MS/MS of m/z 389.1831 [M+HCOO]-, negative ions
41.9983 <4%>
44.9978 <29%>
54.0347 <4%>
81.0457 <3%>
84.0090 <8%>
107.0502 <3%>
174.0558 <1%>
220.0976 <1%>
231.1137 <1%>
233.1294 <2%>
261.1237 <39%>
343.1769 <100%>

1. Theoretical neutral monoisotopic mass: 344.1848
2. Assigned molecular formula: C18H24N4O3
3. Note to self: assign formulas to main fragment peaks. 343.1769 C18H23N4O3-, 261.1237 C14H17N2O3-, 84.0090 C3H2NO2-
4. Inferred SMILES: C(O)(CNC(=O)c1ccc(N2CCOCC2)c(C)c1)c1ccnn1C
5. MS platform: Orbitrap ID-X
6. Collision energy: NCE 15/20/60 merged
